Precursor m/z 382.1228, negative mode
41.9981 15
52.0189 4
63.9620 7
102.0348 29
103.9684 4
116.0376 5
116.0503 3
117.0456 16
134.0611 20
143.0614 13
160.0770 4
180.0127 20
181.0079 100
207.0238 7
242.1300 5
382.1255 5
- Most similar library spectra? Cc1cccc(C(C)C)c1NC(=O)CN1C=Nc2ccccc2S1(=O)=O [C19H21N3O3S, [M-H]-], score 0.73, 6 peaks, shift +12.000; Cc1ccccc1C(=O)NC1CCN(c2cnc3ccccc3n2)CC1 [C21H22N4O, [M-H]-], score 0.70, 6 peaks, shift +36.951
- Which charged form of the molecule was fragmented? [M-H]-
- Monoisotopic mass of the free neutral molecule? 383.1304
- Formulas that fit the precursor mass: C12H17N9O6 (-0.3 ppm), C20H21N3O3S (-0.7 ppm), C15H21F4N3O2S (+2.7 ppm), C14H23ClF5NO3 (+3.7 ppm); 56 CHNOPSFCl formulas within 5 ppm
- Neutral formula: C20H21N3O3S
- Substructure-indicative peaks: 41.9981 = cyanate
- Candidate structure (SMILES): Cc1ccc(C(=O)N2CCC(N=C3NS(=O)(=O)c4ccccc43)CC2)cc1
- Instrument: Orbitrap ID-X
- Which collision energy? 60% (normalized)
